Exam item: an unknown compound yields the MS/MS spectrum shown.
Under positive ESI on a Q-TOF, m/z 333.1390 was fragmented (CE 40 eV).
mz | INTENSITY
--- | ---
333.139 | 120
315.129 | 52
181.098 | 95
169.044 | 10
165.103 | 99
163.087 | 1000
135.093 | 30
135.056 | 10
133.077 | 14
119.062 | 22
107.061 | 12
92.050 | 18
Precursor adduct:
[M+H]+
Composition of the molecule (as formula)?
C16H20N4O2S
Which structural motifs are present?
amide; aniline nitrogen; pyridine; morpholine; thiazole
Structure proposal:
CCc1nc(NC(=O)c2cc(N3CCOCC3)ccn2)sc1C
